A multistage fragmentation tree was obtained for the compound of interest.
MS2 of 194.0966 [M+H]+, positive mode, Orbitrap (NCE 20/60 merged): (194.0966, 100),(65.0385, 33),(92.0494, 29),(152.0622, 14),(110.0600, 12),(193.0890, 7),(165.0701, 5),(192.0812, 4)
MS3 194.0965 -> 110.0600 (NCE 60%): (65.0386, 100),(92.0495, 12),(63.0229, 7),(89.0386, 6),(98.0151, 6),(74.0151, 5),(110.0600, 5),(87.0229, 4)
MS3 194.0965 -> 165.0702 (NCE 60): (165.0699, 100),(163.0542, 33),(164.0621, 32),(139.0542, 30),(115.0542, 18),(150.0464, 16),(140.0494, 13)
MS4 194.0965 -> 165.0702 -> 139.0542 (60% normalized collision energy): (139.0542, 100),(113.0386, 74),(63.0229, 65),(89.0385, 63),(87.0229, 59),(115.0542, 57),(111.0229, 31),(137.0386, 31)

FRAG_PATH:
C14H12N+ -(CH3N)-> C13H9+ -(C2H2)-> C11H7+
Question: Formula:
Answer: C14H11N
Question: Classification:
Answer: Pyridines and derivatives / Methylpyridines
Question: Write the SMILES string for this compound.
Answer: Cc1cccc(C#Cc2ccccc2)n1
Question: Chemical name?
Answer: MPEP
